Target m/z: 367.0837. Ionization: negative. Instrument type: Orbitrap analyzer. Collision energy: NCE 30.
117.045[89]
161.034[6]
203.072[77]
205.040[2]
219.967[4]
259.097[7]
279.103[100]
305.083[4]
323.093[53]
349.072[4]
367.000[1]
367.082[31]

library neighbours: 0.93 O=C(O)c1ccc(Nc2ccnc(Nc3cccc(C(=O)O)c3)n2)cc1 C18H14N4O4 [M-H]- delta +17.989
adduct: [M-H]-
formula: C18H13FN4O4
fragments: 349.072 C18H10FN4O3-, 323.093 C17H12FN4O2-, 305.083 C17H10FN4O-, 279.103 C16H12FN4-, 259.097 C16H11N4-
smiles: O=C(O)c1ccc(Nc2nc(Nc3cccc(C(=O)O)c3)ncc2F)cc1
